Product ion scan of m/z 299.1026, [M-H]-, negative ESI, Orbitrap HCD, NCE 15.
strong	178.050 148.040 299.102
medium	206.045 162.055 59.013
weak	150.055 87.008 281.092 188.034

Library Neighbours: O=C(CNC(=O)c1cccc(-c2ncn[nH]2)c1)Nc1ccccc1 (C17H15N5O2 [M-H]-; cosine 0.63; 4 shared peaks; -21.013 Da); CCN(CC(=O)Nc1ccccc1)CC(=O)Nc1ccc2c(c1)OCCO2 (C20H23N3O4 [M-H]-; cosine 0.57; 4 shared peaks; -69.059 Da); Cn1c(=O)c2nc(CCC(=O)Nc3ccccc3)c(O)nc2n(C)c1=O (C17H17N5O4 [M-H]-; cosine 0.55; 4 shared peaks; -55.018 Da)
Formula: C16H16N2O4
Precursor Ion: C16H15N2O4-
Fragments: 206.045 C10H8NO4-; 178.050 C9H8NO3-; 148.040 C8H6NO2-
Class: Benzenoids / Benzene and substituted derivatives
Smiles: O=C(Nc1ccccc1)C(O)C(O)C(=O)Nc1ccccc1
